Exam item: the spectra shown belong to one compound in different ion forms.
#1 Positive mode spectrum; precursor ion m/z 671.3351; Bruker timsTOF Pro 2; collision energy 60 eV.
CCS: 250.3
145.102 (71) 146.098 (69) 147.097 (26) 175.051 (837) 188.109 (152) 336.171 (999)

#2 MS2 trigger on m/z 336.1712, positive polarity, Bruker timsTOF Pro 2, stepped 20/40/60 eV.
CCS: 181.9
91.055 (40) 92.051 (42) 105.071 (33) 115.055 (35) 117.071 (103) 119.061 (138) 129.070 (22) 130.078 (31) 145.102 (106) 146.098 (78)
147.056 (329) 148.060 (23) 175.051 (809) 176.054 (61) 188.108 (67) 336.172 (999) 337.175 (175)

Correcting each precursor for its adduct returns 335.1639 from 671.3351 as [2M+H]+; 335.1639 from 336.1712 as [M+H]+.
Formula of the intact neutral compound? C20H21N3O2. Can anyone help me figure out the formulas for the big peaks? from the [2M+H]+ precursor, 336.171 C20H22N3O2+; 188.109 C12H14NO+; 175.051 C9H7N2O2+; 146.098 C10H12N+; 145.102 C11H13+. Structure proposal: CC1CN(C(=O)c2ccc3c(c2)[nH]c(=O)n3C)CCc2ccccc21.
